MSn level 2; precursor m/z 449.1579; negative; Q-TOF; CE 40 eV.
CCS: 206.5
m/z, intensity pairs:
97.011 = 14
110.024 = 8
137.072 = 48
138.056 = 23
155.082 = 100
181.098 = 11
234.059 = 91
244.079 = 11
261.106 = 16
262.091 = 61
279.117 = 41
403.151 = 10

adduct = [M+HCOO]-
neutral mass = 404.1592
fragments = 262.091 C14H16NO2S-, 234.059 C12H12NO2S-, 155.082 C7H11N2O2-
formula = C21H28N2O2S2
groups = amide; thiophene
smiles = CC(Cc1cccs1)NC(=O)C1CCCC1C(=O)NC(C)Cc1cccs1
